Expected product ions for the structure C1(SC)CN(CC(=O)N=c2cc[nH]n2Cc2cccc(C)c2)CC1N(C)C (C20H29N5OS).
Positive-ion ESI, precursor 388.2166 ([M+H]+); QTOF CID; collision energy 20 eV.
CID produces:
less abundant: 105.0700 [C8H9+]	184.1125	191.0928 [C9H11N4O+]	267.1607 [C16H19N4+]	345.1593
abundant: 295.1554 [C17H19N4O+]	343.1594 [C18H23N4OS+]	388.2170 [C20H30N5OS+]
Collision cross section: 191.7
